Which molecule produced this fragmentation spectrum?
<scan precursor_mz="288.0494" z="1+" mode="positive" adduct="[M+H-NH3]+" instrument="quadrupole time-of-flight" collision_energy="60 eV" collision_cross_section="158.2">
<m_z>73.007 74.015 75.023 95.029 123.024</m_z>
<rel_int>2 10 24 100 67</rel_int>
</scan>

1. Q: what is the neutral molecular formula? C15H13FN2O2S
2. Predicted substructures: amide, benzene ring, thiophene, aryl fluoride
3. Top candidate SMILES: NC(=O)c1c(NC(=O)c2ccccc2F)sc2c1CCC2
